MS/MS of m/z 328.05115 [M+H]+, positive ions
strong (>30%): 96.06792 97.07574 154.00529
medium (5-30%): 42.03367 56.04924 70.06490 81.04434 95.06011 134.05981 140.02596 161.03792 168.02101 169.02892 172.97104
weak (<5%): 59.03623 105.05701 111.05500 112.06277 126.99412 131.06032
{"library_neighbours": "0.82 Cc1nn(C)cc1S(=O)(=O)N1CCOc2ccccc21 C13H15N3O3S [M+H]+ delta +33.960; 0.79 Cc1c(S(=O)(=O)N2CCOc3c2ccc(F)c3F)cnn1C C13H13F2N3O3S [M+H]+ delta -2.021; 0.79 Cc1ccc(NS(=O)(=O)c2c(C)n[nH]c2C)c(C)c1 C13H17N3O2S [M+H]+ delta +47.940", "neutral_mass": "327.0444", "formula": "C13H14ClN3O3S", "fragments": "161.03792 C5H9N2O2S+; 154.00529 C7H5ClNO+; 97.07574 C5H9N2+; 96.06792 C5H8N2+; 95.06011 C5H7N2+", "smiles": "c12ccc(Cl)cc1N(S(=O)(=O)c1c(C)n[nH]c1C)CCO2", "instrument": "Orbitrap ID-X", "collision_energy": "NCE 60%"}
